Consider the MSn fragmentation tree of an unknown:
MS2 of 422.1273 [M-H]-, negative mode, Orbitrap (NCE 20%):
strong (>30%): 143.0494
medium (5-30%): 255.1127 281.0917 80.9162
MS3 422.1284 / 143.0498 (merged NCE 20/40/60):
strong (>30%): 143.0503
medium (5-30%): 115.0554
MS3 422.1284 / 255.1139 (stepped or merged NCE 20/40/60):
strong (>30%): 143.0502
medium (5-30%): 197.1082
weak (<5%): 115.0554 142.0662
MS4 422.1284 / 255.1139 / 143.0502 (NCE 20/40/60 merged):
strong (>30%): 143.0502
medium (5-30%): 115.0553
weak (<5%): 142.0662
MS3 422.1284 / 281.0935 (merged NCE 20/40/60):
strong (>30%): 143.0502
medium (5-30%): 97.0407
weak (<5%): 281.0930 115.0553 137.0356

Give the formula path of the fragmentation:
C23H21ClN3O3-, minus C13H14ClN3O2 gives C10H7O-
C23H21ClN3O3-, minus C8H6ClNO gives C15H15N2O2-, minus C5H8N2O gives C10H7O-
C23H21ClN3O3-, minus C7H8ClN gives C16H13N2O3-
{"formula": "C23H22ClN3O3", "name": "(3E)-N-(3-chloro-2-methylphenyl)-3-{2-[(naphthalen-2-yloxy)acetyl]hydrazinylidene}butanamide", "smiles": "CC(CC(=O)Nc1cccc(Cl)c1C)=NNC(=O)COc1ccc2ccccc2c1"}
